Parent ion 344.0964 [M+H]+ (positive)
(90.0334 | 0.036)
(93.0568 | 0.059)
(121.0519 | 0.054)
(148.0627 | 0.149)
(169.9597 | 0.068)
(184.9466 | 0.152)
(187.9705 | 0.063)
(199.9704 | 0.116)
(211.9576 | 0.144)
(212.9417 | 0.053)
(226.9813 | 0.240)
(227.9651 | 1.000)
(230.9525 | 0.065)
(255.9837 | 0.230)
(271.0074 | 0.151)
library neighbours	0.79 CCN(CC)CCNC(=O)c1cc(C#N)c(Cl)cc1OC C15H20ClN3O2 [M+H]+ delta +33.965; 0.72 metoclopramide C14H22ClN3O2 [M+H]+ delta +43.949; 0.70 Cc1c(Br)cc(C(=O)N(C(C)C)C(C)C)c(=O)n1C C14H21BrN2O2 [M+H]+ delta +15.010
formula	C14H22BrN3O2
class	Benzenoids > Phenol ethers > Aminophenyl ethers
groups	amide; methoxy; tertiary amine; aniline nitrogen; benzene ring; aryl bromide
smiles	CCN(CC)CCNC(=O)c1cc(Br)c(N)cc1OC
name	bromopride
instrument	Orbitrap ID-X
collision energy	60% (normalized)
